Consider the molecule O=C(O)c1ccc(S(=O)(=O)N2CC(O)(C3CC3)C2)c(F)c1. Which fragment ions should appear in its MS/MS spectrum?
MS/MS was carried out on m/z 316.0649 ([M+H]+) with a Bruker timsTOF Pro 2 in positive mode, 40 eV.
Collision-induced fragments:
+++ [30-100%]: 83.030 / 94.066 / 139.020 / 186.987
++ [5-30%]: 80.050 / 155.014 / 158.991 / 202.982
CCS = 167.7
